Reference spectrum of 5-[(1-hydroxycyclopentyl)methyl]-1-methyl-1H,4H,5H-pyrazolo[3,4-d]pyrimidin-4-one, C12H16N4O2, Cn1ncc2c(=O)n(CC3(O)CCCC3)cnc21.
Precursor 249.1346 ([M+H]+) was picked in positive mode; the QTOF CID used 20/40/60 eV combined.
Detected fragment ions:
249.1354 ... 100 C12H17N4O2+; 151.0624 ... 96 C6H7N4O+; 108.0563 ... 23; 124.0515 ... 12; 81.0455 ... 7;
107.0246 ... 6; 134.0356 ... 4 C6H4N3O+; 81.0704 ... 4 C6H9+
CCS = 157.7
